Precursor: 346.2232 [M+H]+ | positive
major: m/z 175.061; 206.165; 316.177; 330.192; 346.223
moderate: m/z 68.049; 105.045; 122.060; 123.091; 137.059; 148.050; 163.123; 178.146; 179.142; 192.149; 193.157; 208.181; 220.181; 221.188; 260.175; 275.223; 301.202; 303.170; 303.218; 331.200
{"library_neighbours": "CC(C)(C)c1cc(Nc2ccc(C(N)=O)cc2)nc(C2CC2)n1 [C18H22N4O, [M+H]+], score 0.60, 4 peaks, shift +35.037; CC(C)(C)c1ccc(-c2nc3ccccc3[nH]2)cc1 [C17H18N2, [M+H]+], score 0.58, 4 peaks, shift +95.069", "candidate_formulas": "C15H31ClF3N3 (+0.2 ppm), C18H27N5O2 (-1.6 ppm), C9H29FN9O2P (-1.9 ppm); 10 CHNOPSFCl formulas within 5 ppm", "formula": "C18H27N5O2", "fragments": "330.192 C17H24N5O2+, 316.177 C16H22N5O2+, 206.165 C12H20N3+", "rdbe": "8", "smiles": "N1C(=O)NC2(CCCN(c3cc(C(C)(C)C)nc(C(C)C)n3)C2)C1=O", "instrument": "Orbitrap ID-X", "collision_energy": "60% (normalized)"}
